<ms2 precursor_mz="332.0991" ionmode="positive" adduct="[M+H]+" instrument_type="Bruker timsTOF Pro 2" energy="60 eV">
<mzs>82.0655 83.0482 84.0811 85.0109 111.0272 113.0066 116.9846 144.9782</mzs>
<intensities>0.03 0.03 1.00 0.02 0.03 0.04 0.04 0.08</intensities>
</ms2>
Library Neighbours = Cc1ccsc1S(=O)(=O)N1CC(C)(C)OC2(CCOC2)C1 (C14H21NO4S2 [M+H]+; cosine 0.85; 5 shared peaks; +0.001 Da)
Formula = C14H21NO4S2
Fragments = 144.9782 C5H5OS2+; 116.9846 C4H5S2+; 84.0811 C5H10N+
Groups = sulfonamide; morpholine; thiophene
Smiles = Cc1csc(S(=O)(=O)N2CC(C)(C)OC3(CCOC3)C2)c1
